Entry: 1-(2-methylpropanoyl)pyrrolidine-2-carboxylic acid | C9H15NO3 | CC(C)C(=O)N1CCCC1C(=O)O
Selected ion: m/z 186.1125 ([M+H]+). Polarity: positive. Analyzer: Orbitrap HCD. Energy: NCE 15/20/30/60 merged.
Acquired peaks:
strong (>30%): 116.0704 70.0648
medium (5-30%): 43.0541 41.0385 140.1069 186.1126 71.0488
